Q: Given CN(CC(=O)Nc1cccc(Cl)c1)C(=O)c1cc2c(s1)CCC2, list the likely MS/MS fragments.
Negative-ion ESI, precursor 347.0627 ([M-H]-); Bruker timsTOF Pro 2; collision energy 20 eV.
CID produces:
msms <- data.frame(mz = c(123.0274, 126.0120, 194.0652, 208.0048, 220.0444, 223.0281, 347.0631),
  y = c(6.7, 5.6, 18.8, 13.9, 5.9, 58.0, 100.0),
  assignment = c("C7H7S-", "C6H5ClN-", "C10H12NOS-", "C9H5ClN2O2-", "C11H10NO2S-", "C10H8ClN2O2-", "C17H16ClN2O2S-"))
CCS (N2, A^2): 186.9
